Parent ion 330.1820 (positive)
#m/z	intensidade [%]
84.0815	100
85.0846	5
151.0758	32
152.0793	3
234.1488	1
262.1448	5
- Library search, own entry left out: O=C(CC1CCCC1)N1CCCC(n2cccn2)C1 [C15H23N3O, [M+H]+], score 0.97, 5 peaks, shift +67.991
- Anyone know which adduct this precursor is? [M+H]+
- Possible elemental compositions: C10H25ClFN7O2 (+1.5 ppm), C18H23N3O3 (+2.4 ppm), C11H28N3O6P (+9.6 ppm); 36 CHNOPSFCl formulas within 10 ppm
- Chemical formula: C18H23N3O3
- Notable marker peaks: 84.0815 = tetrahydropyridinium (piperidine type)
- Substance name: 2-(3,4-dimethoxyphenyl)-1-[3-(1H-imidazol-1-yl)piperidin-1-yl]ethan-1-one
- Candidate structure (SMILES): COc1ccc(CC(=O)N2CCCC(n3ccnc3)C2)cc1OC
- Instrument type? Bruker timsTOF Pro 2
- Which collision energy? 40 eV
- CCS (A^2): 170.5
